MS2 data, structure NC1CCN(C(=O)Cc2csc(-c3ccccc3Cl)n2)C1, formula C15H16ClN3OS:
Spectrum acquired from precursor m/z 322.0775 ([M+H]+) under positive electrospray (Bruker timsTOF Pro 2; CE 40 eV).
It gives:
70.066; 5,
70.996; 5,
87.092; 9,
138.012; 11,
180.988; 2,
207.999; 100,
235.010; 2,
235.995; 44,
276.036; 3
